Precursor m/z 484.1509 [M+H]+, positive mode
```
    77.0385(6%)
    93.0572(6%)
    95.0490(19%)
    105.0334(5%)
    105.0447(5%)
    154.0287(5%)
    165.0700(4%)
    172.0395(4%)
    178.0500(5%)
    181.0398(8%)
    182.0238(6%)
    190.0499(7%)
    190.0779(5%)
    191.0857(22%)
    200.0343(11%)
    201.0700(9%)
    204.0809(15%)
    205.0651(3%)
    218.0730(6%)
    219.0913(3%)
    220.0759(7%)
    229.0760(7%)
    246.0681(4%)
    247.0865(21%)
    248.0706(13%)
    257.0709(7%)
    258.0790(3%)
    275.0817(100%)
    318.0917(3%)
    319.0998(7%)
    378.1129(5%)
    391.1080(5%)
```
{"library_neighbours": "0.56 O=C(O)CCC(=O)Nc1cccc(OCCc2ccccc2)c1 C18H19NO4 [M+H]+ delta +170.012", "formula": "C27H21N3O6", "smiles": "COC(=O)c1ccc(C(=O)OC)c(NC(=O)c2c(-c3ccccc3)c(-c3ccccc3)n[nH]c2=O)c1", "instrument": "Orbitrap ID-X", "collision_energy": "NCE 60%"}
